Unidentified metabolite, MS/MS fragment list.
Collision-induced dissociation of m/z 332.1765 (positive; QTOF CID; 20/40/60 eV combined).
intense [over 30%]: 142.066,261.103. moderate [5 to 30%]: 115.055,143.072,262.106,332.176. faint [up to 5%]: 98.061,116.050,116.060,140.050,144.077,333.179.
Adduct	[M+H]+
Formula	C21H21N3O
Smiles	O=C(c1ccc(NCc2cnc3ccccc3c2)cc1)N1CCCC1
Name	4-(pyrrolidine-1-carbonyl)-N-[(quinolin-3-yl)methyl]aniline
